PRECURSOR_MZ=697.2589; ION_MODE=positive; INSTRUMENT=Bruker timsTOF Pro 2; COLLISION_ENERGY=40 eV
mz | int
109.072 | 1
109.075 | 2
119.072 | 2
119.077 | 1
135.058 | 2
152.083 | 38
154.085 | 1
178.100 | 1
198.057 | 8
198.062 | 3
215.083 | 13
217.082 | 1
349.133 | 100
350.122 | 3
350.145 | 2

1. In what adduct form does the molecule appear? [2M+H]+
2. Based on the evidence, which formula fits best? C16H20N4O3S
3. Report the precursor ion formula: C32H41N8O6S2+
4. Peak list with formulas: 152.083 C7H10N3O+
5. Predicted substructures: aniline nitrogen, sulfonamide, urea, benzene ring, pyridine
6. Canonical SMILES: CC(NC(=O)NCc1cccnc1)c1ccccc1NS(C)(=O)=O
